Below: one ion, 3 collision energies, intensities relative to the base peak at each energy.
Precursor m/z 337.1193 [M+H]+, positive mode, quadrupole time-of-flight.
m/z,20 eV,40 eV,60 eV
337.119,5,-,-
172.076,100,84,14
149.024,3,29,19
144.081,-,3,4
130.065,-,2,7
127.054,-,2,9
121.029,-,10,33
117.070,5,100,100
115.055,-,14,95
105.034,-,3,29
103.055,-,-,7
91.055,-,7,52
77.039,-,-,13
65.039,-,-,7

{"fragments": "172.076 C11H10NO+, 149.024 C8H5O3+, 121.029 C7H5O2+, 105.034 C7H5O+, 91.055 C7H7+, 77.039 C6H5+", "formula": "C19H16N2O4", "smiles": "CC(NC(=O)c1cccc(C(=O)O)c1)c1ncc(-c2ccccc2)o1"}
